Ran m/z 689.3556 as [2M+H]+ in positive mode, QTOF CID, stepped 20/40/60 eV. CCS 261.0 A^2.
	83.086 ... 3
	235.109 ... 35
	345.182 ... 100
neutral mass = 344.1736
formula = C19H24N2O4
fragments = 345.182 C19H25N2O4+; 235.109 C12H15N2O3+; 83.086 C6H11+
smiles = O=C(O)c1cccc(C(=O)NC2CCN(C(=O)C3CCCCC3)C2)c1
name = 3-[(1-cyclohexanecarbonylpyrrolidin-3-yl)carbamoyl]benzoic acid
